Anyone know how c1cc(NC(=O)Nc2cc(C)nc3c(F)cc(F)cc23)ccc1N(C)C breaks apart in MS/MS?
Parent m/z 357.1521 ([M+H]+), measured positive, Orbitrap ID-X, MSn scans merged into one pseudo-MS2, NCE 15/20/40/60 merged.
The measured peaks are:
# Large, >30%
195.0730 [C10H9F2N2+]
# Medium, 5-30%
357.1522 [C19H19F2N4O+], 221.0525 [C11H7F2N2O+], 154.0464
# Small, <5%
148.0558, 170.0414, 121.0449, 158.0402 [C10H5FN+], 153.0386, 194.0653 [C10H8F2N2+]
